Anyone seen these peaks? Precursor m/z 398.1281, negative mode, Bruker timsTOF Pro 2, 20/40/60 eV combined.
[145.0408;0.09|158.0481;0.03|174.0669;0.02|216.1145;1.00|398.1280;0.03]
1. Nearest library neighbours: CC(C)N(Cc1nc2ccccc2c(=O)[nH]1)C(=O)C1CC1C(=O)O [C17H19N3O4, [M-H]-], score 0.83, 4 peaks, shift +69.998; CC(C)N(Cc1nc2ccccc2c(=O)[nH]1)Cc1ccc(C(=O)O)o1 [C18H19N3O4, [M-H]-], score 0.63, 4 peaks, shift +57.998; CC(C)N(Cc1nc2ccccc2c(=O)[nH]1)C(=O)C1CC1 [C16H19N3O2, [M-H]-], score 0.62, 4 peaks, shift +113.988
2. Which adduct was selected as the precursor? [M-H]-
3. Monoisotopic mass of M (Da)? 399.1350
4. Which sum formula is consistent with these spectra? C21H22ClN3O3
5. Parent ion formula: C21H21ClN3O3-
6. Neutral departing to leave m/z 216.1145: C9H7ClO2
7. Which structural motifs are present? amide, methoxy, benzene ring, pyrimidine, aryl chloride
8. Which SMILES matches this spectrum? COc1ccc(Cl)cc1CC(=O)N(Cc1nc2ccccc2c(=O)[nH]1)C(C)C
9. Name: 2-(5-chloro-2-methoxyphenyl)-N-[(4-oxo-3,4-dihydroquinazolin-2-yl)methyl]-N-(propan-2-yl)acetamide
